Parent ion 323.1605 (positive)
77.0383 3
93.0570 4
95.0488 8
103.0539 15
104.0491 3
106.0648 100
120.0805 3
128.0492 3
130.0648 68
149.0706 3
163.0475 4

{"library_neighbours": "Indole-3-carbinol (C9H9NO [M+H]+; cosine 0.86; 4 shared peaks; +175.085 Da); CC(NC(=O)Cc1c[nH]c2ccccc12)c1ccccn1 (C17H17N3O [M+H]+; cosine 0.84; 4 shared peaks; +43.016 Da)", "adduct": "[M+H]+", "formula": "C17H18N6O", "smiles": "n1(-c2ccccc2)cc(CNC(=O)NCCc2ccncc2)nn1", "instrument": "Orbitrap ID-X", "collision_energy": "60% (normalized)"}
